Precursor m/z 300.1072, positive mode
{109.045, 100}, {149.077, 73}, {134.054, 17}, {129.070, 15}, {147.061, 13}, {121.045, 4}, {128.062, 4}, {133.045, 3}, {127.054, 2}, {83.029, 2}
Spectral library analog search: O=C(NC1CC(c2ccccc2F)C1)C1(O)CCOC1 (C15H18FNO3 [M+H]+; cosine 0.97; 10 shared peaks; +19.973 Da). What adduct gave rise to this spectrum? [M+H]+. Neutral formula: C14H18FNO3S. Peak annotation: 149.077 C10H10F+, 147.061 C10H8F+, 134.054 C9H7F+, 133.045 C9H6F+, 129.070 C10H9+, 128.062 C10H8+, 121.045 C8H6F+, 109.045 C7H6F+. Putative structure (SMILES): CCS(=O)(=O)CC(=O)N1CCCC1c1cccc(F)c1. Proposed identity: 2-(ethanesulfonyl)-1-[2-(3-fluorophenyl)pyrrolidin-1-yl]ethan-1-one. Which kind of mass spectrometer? Bruker timsTOF Pro 2. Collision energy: 40 eV. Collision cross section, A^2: 162.2.
